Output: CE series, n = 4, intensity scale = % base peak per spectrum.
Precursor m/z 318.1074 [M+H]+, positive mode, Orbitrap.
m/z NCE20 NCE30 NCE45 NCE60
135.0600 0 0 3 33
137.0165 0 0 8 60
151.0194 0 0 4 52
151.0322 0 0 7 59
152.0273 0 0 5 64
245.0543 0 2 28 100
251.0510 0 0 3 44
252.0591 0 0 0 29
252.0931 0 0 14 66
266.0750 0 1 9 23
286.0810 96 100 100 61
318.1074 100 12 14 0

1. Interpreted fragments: 286.0810 C15H13FN3S+; 266.0750 C15H12N3S+; 252.0591 C14H10N3S+; 152.0273 C6H6N3S+; 151.0194 C6H5N3S+; 137.0165 C6H5N2S+; 135.0600 C9H8F+
2. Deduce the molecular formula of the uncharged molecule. C16H16FN3OS
3. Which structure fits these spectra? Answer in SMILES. COC(C)(CNc1nc2cnccc2s1)c1ccccc1F
